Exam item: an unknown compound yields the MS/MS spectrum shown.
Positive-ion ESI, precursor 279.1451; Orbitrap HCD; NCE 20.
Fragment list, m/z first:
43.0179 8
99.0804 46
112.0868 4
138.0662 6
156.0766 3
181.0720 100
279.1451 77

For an [M+H]+ ion, the uncharged species has mass 279.1451 - 1.0073 = 278.1378 Da.
Filtering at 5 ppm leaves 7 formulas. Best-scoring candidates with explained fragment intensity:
C13H18N4O3 -0.2 ppm, 100%
C13H26O2S2 +1.4 ppm, 92%
C8H19ClN8O +2.8 ppm, 97%
C10H19FN4O4 -4.3 ppm, 37%
C12H22O7 +4.6 ppm, 32%
Top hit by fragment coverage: C13H18N4O3 [-0.2 ppm, RDBE 7]
My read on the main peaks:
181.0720 C7H9N4O2+, loss of C6H10O
99.0804 C6H11O+, loss of C7H8N4O2
43.0179 C2H3O+, loss of C11H16N4O2
Substructures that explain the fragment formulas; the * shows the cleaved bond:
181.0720 *n1c(=O)c2c(ncn2C)n(C)c1=O
99.0804 *CCCCC(C)=O
Can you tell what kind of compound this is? Purines and purine derivatives
Compound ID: pentoxifylline; molecular formula C13H18N4O3; SMILES c12ncn(C)c1c(=O)n(CCCCC(C)=O)c(=O)n2C
